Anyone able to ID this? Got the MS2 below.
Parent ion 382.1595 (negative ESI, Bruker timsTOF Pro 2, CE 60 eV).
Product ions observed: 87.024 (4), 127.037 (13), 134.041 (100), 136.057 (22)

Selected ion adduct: [M+HCOO]-
Which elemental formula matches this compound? C17H21F2N3O2
Putative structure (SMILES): O=C(NCCc1ccc(F)cc1F)NCC1CC(=O)N(C2CC2)C1
